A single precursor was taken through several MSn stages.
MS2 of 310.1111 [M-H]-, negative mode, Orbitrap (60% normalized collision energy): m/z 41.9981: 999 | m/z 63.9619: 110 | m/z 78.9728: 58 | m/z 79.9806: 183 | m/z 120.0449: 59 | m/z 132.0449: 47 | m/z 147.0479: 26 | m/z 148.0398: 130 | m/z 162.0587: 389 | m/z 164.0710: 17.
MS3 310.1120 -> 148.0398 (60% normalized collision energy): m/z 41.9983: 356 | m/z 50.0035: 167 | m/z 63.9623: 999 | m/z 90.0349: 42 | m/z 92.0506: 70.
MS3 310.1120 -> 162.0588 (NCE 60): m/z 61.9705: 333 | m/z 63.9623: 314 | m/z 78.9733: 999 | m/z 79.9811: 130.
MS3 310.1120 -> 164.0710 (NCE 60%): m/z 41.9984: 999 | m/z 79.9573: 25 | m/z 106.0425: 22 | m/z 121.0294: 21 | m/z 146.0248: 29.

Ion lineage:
C15H20NO4S- -(C7H14O2S)-> C8H6NO2-
C15H20NO4S- -(C9H8O2)-> C6H12NO2S-
C15H20NO4S- -(C6H10O2S)-> C9H10NO2-
FORMULA: C15H21NO4S
SMILES: COc1ccc(C(=O)NS(=O)(=O)C2CCCCC2)c(C)c1
